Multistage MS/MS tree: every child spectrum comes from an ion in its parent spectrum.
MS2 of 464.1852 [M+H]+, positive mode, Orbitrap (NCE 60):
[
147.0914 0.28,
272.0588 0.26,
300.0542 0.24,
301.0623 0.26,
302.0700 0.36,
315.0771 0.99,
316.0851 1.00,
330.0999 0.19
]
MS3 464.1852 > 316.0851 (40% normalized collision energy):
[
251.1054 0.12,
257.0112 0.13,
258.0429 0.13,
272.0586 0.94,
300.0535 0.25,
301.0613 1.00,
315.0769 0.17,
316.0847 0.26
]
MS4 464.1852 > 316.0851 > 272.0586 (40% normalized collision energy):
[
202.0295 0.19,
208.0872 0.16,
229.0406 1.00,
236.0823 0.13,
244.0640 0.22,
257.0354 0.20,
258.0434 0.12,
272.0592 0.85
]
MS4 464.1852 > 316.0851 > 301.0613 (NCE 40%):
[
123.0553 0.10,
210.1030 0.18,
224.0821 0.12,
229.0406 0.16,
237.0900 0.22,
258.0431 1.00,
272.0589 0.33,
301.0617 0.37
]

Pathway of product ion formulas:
C25H27ClN5O2+ -(C9H12N2)-> C16H15ClN3O2+ -(C2H4O)-> C14H11ClN3O+
C25H27ClN5O2+ -(C9H12N2)-> C16H15ClN3O2+ -(CH3)-> C15H12ClN3O2+
formula: C25H26ClN5O2
smiles: COc1cc(OC)c(-c2cn3ccc(N4CCC(NCc5ccncc5)C4)cc3n2)cc1Cl
